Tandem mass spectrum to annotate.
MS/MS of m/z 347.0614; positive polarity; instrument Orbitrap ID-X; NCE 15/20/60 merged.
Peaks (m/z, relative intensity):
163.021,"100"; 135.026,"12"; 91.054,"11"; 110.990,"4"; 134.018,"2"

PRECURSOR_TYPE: [M+H]+
Uncharged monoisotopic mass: 346.0543
What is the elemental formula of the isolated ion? C17H16ClN2O2S+
Base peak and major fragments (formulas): 163.021 C9H7OS+, 135.026 C8H7S+, 91.054 C7H7+
Formula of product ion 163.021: C9H7OS+
Lost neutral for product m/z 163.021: C8H9ClN2O
What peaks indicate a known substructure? 91.054 = benzyl/tropylium
Formula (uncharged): C17H15ClN2O2S
Ring/double-bond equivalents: 11
Does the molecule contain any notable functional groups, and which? urea; benzene ring; furan; thiophene; aryl chloride
Q: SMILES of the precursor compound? O=C(NCc1ccc(Cl)cc1)NCc1ccc(-c2ccsc2)o1
